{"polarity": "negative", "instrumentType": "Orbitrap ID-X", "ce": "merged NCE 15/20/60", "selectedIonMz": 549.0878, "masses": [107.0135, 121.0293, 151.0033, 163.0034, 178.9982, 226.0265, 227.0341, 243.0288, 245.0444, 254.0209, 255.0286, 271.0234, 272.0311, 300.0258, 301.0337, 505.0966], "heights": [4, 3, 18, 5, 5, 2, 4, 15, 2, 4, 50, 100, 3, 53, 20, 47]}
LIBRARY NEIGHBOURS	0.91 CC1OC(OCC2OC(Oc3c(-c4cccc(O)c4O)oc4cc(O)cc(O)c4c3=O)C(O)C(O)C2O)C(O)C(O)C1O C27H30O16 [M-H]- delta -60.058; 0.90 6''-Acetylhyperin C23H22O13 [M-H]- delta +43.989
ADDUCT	[M-H]-
CANDIDATE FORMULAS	C20H18ClF2N10O3P (-1.2 ppm), C24H22O15 (-1.4 ppm), C32H14F4N2O3 (+1.9 ppm), C15H31ClO17S (-3.6 ppm); 393 CHNOPSFCl formulas within 5 ppm
FORMULA	C24H22O15
FRAGMENTS	300.0258 C15H8O7-, 271.0234 C14H7O6-, 255.0286 C14H7O5-
DIAGNOSTIC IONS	151.0033 = flavonoid A-ring RDA ion (1,3A-)
CLASS	Phenylpropanoids and polyketides > Flavonoids > Flavonoid glycosides
NP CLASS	Shikimates and Phenylpropanoids; Flavonoids; Flavonols
SMILES	OC1C(Oc2c(-c3ccc(O)c(O)c3)oc3cc(O)cc(O)c3c2=O)OC(COC(=O)CC(=O)O)C(O)C1O
NAME	Quercetin 3-O-malonylglucoside
